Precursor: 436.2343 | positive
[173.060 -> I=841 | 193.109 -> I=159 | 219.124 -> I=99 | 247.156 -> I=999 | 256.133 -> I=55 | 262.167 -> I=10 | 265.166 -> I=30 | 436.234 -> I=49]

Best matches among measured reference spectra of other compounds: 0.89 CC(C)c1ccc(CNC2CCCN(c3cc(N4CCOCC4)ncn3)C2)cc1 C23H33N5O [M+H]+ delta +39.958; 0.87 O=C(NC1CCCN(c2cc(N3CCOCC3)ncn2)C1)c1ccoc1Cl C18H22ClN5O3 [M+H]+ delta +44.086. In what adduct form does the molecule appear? [M+H]+. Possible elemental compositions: C24H29N5O3 (0.0 ppm), C14H35F2N7O2S2 (+2.0 ppm), C22H34N3O4P (-3.8 ppm), C19H37F4NOS2 (+4.0 ppm); 46 CHNOPSFCl formulas within 5 ppm. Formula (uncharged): C24H29N5O3. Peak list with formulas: 256.133 C16H18NO2+; 247.156 C13H19N4O+; 219.124 C11H15N4O+; 193.109 C9H13N4O+; 173.060 C11H9O2+. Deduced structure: CCc1ccc2occ(C(=O)NC3CCCN(c4cc(N5CCOCC5)ncn4)C3)c2c1. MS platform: Orbitrap ID-X. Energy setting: 45% (normalized).
